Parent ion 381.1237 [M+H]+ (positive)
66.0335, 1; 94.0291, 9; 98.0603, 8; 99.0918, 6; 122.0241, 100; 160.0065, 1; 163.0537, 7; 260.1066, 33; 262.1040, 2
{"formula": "C16H20N4O5S", "fragments": "260.1066 C10H18N3O3S+; 163.0537 C5H11N2O2S+; 122.0241 C6H4NO2+; 98.0603 C5H8NO+; 94.0291 C5H4NO+", "smiles": "C1CCN(C(=O)c2ccc(O)nc2)CCN1S(=O)(=O)c1c(C)noc1C", "instrument": "Bruker timsTOF Pro 2", "collision_energy": "40 eV", "ccs": "188.6"}
